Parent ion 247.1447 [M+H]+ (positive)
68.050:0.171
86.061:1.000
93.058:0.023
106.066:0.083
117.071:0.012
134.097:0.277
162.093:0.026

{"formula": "C14H18N2O2", "fragments": "134.097 C9H12N+; 106.066 C7H8N+; 86.061 C4H8NO+; 68.050 C4H6N+", "smiles": "CC1CN(C(=O)C2CC(O)CN2)c2ccccc21", "instrument": "Bruker timsTOF Pro 2", "collision_energy": "40 eV"}
